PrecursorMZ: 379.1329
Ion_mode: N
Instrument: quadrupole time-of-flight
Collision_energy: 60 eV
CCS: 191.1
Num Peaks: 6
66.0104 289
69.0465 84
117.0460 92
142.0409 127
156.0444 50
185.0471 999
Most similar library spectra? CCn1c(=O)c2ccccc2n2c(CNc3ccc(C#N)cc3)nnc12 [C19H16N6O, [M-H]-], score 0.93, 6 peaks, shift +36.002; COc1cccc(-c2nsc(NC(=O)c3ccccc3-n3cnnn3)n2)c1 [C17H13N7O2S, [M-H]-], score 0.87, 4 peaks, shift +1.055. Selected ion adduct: [M-H]-. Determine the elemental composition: C19H17FN6O2. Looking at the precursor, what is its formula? C19H16FN6O2-. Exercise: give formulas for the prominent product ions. 185.0471 C9H5N4O-, 117.0460 C7H5N2-. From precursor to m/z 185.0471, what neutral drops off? C10H11FN2O. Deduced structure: CCn1c(=O)c2ccccc2n2c(CNc3ccc(C(N)=O)c(F)c3)nnc12.
